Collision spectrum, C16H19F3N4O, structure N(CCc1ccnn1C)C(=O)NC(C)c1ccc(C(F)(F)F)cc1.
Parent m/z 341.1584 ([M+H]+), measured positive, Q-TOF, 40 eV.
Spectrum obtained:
97.0766 10
109.0766 100
126.1030 7
133.0452 7
152.0821 7
153.0514 9
173.0577 13
Collision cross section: 168.3
